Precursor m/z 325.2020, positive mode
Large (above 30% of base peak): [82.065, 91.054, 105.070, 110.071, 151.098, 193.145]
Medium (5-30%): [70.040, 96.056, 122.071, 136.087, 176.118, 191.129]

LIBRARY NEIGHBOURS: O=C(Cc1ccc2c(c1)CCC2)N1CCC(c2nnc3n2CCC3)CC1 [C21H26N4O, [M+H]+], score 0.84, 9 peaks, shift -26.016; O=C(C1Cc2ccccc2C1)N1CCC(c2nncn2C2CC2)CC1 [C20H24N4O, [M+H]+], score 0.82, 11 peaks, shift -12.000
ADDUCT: [M+H]+
FORMULA: C19H24N4O
GROUPS: amide, benzene ring, piperidine
SMILES: c1ccccc1CCC(=O)N1CCC(c2nncn2C2CC2)CC1
INSTRUMENT: Orbitrap ID-X
COLLISION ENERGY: NCE 60
